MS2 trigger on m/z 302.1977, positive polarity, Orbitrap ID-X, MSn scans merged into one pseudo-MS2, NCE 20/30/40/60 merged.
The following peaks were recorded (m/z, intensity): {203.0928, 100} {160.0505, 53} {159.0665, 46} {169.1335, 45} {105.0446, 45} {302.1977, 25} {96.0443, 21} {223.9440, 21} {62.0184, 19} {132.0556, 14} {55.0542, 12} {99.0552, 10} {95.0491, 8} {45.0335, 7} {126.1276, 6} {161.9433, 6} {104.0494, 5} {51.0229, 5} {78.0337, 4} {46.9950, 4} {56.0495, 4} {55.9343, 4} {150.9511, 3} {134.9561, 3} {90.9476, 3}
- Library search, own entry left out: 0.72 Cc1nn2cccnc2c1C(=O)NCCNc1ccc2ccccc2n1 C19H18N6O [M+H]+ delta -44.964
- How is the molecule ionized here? [M+H]+
- Possible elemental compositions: C8H25ClFN9 (-0.4 ppm), C16H23N5O (+0.5 ppm), C13H24FN5O2 (-3.3 ppm), C14H28N3O2P (-4.9 ppm), C15H27NO5 (+5.0 ppm); 7 CHNOPSFCl formulas within 5 ppm
- Predicted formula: C16H23N5O
- What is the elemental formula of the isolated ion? C16H24N5O+
- Give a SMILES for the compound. CC1CCCN(CCNC(=O)c2c(N)nn3ccccc23)C1
